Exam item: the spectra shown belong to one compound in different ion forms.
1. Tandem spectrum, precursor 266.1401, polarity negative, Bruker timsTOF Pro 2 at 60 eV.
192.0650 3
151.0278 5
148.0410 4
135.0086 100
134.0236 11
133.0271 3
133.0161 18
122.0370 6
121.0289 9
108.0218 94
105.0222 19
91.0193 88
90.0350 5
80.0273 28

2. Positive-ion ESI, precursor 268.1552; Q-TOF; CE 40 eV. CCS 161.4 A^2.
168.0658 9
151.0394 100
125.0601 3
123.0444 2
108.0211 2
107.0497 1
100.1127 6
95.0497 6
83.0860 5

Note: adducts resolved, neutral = 267.1474 from 266.1401 as [M-H]-, 267.1479 from 268.1552 as [M+H]+.
Deduce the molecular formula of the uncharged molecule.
C14H21NO4
Top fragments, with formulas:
from the [M+H]+ precursor, 168.0658 C8H10NO3+, 151.0394 C8H7O3+, 100.1127 C6H14N+, 95.0497 C6H7O+, 83.0860 C6H11+
Annotated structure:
COc1ccc(C(=O)NC(C)(C)C(C)(C)O)c(O)c1
